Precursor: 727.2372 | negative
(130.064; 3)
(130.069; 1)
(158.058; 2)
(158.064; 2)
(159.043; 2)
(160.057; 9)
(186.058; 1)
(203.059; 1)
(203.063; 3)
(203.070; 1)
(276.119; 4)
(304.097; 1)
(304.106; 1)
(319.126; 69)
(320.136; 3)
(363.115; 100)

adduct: [2M-H]-
formula: C21H17FN2O3
smiles: Cc1cc(C(=O)NC2(C(=O)O)Cc3ccccc3C2)c2ccc(F)cc2n1
name: 2-(7-fluoro-2-methylquinoline-4-amido)-2,3-dihydro-1H-indene-2-carboxylic acid
instrument: Bruker timsTOF Pro 2
collision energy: 40 eV
ccs: 266.8
